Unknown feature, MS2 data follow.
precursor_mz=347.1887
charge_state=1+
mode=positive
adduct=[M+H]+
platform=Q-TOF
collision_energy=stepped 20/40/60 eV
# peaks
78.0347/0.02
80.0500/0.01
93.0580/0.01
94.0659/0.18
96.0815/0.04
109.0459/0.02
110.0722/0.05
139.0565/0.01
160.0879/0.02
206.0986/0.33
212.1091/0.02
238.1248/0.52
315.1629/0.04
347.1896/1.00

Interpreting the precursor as [M+H]+ gives M = 347.1887 - 1.0073, i.e. 346.1814 Da.
Accurate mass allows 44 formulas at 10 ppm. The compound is C18H23FN4O2 (+2.7 ppm, 9 rings plus double bonds).
Diagnostic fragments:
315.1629 C17H20FN4O+, loss of methanol (CH4O)
238.1248 C13H17FNO2+, loss of C5H7N3
206.0986 C12H13FNO+, loss of C6H11N3O
96.0815 C6H10N+, loss of C12H14FN3O2
Bond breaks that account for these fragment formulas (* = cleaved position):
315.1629 *C1CC(c2nc(C3CC3)n[nH]2)N(CCOc2ccc(F)cc2)C1
238.1248 *C1CC(OC)CN1CCOc1ccc(F)cc1
206.0986 *C1CC(*)N(CCOc2ccc(F)cc2)C1
Identified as 3-cyclopropyl-5-[(2S,4R)-1-[2-(4-fluorophenoxy)ethyl]-4-methoxypyrrolidin-2-yl]-1H-1,2,4-triazole (C18H23FN4O2); SMILES: COC1CC(c2nc(C3CC3)n[nH]2)N(CCOc2ccc(F)cc2)C1
